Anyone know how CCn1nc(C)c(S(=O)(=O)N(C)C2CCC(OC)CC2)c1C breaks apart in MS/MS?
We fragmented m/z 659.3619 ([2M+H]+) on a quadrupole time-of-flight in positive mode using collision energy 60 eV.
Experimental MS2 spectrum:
BEGIN PEAKS
- 81.0699 (0.07)
- 110.0976 (0.05)
- 187.0547 (1.00)
- 218.0934 (0.10)
END PEAKS
